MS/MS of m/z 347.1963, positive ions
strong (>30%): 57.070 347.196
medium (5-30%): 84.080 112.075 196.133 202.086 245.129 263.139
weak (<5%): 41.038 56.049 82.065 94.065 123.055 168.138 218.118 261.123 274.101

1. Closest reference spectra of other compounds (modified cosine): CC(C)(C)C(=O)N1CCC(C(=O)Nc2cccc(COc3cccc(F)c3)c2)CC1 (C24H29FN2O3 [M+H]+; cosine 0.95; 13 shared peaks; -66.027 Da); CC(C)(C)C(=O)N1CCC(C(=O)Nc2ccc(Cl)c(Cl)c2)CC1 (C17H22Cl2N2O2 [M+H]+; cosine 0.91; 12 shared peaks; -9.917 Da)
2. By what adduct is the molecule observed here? [M+H]+
3. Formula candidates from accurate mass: C19H26N2O4 (-0.7 ppm), C10H28FN6O4P (-1.0 ppm), C15H30F3O3P (+1.6 ppm), C19H32ClFS (-2.0 ppm); 22 CHNOPSFCl formulas within 5 ppm
4. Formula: C19H26N2O4
5. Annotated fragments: 263.139 C14H19N2O3+, 261.123 C14H17N2O3+, 245.129 C14H17N2O2+, 202.086 C12H12NO2+, 196.133 C11H18NO2+, 112.075 C6H10NO+, 84.080 C5H10N+, 57.070 C4H9+
6. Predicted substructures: amide; benzene ring; piperidine
7. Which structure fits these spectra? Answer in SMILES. CC(C)(C)C(=O)N1CCC(C(=O)Nc2ccc3c(c2)OCCO3)CC1
8. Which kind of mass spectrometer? Orbitrap ID-X
9. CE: NCE 20/30/60 merged
